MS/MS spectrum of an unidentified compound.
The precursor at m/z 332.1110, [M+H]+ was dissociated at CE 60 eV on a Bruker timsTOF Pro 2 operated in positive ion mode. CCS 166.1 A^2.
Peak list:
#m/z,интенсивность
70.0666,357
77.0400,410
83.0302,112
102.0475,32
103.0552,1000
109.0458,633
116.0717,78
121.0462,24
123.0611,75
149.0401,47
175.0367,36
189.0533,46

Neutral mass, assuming [M+H]+: 332.1110 - 1.0073 = 331.1037 Da.
Candidates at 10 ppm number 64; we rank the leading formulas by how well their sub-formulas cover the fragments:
C15H16F3NO4 +1.8 ppm, 100%
C18H15F2NO3 +5.2 ppm, 100%
C8H13F4N7O3 +6.4 ppm, 100%
Equal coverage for C15H16F3NO4 and C18H15F2NO3 in the MS/MS; the formula we report is C15H16F3NO4 (+1.8 ppm, RDBE 7).
Interpreting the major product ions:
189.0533 C9H8F3O+, loss of C6H9NO3
175.0367 C8H6F3O+, loss of C7H11NO3
149.0401 C9H6FO+, loss of C6H11F2NO3
116.0717 C5H10NO2+, loss of C10H7F3O2
70.0666 C4H8N+, loss of C11H9F3O4; pyrrolinium (proline/pyrrolidine immonium)
Suggested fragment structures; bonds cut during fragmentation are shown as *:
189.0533 *CCc1ccccc1OC(F)(F)F
175.0367 *Cc1ccccc1OC(F)(F)F
116.0717 *N1CCCC1C(=O)O
70.0666 *C1CCCN1*
Conclusion: (2R)-1-{3-[2-(trifluoromethoxy)phenyl]propanoyl}pyrrolidine-2-carboxylic acid, C15H16F3NO4, C1CCC(C(=O)O)N1C(=O)CCc1ccccc1OC(F)(F)F.
